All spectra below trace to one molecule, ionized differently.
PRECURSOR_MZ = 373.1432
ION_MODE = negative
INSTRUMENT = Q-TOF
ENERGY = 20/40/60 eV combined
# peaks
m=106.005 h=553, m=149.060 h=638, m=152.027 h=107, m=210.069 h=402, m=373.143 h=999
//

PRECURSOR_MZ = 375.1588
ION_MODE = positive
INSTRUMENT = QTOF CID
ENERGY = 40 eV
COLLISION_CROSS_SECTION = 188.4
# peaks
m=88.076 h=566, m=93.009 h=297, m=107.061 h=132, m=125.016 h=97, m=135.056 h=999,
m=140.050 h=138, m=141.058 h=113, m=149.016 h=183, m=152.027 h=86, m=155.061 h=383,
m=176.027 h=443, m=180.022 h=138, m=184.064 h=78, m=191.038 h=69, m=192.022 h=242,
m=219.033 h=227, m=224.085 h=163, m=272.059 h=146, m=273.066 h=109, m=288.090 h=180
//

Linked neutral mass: 374.1505 from 373.1432 as [M-H]-; 374.1515 from 375.1588 as [M+H]+
{"formula": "C19H23ClN4O2", "fragments": "from the [M-H]- precursor, 210.069 C11H13ClNO-, 152.027 C8H7ClN-, 106.005 C4N3O-", "smiles": "O1CCN(C(CNc2oc(C(C)C)nc2C#N)c2ccccc2Cl)CC1", "name": "5-{[2-(2-chlorophenyl)-2-(morpholin-4-yl)ethyl]amino}-2-(propan-2-yl)-1,3-oxazole-4-carbonitrile"}
